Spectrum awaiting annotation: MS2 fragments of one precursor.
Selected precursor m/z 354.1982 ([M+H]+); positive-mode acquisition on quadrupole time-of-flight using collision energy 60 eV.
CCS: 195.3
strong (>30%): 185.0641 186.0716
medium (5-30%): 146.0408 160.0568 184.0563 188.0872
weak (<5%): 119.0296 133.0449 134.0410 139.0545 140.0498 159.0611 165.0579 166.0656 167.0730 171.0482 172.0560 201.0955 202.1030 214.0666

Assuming [M+H]+, what neutral mass results? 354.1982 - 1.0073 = 353.1909 Da.
Against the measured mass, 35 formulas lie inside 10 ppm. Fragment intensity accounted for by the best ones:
C21H24FN3O +1.7 ppm, 100%
C14H32N3O3PS +2.0 ppm, 90%
C14H21F2N9 +6.0 ppm, 95%
C16H27N5O2S +6.7 ppm, 90%
Best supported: C21H24FN3O, mass error +1.7 ppm, RDBE 11.
Peak-by-peak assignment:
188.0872 C12H11FN+, loss of C9H14N2O
186.0716 C12H9FN+, loss of C9H16N2O
185.0641 C12H8FN+, loss of C9H17N2O
160.0568 C10H7FN+, loss of C11H18N2O
146.0408 C9H5FN+, loss of C12H20N2O
Proposed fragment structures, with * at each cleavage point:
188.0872 *c1cc(C2CC2)nc2ccc(F)cc12
186.0716 *c1cc(C2CC2)nc2ccc(F)cc12
185.0641 *c1cc(C2CC2)nc2ccc(F)cc12
146.0408 *c1cc(*)c2cc(F)ccc2n1
Everything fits O=C(c1cc(C2CC2)nc2ccc(F)cc12)N1CCN(CC2CC2)CC1, a C21H24FN3O molecule.
